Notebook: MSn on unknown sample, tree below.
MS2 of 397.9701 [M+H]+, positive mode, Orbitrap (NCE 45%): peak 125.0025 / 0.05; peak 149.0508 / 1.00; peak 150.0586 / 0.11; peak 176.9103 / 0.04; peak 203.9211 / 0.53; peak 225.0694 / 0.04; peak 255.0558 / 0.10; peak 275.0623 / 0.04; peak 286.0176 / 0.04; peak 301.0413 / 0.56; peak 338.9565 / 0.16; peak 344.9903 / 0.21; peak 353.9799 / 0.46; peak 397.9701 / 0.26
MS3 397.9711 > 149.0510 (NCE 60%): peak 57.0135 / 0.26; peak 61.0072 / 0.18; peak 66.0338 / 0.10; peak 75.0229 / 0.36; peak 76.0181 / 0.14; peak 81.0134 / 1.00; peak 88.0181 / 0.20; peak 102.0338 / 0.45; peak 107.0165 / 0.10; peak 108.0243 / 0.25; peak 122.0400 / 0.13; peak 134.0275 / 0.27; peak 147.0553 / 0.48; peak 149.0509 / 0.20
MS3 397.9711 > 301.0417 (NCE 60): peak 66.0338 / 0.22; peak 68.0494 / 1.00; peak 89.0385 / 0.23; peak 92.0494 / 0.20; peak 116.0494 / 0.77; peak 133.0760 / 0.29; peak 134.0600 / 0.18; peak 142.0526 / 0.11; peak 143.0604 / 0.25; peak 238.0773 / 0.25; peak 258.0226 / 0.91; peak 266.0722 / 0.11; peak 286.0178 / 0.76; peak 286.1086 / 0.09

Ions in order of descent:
C15H11BrClFN3O2+ -(C7H5BrClNO2)-> C8H6FN2+
C15H11BrClFN3O2+ -(BrH2O)-> C15H9ClFN3O+
Formula: C15H10BrClFN3O2
Class: Benzene and substituted derivatives / Benzoic acids and derivatives
Smiles: Cn1cnc2c(F)c(Nc3ccc(Br)cc3Cl)c(C(=O)O)cc21
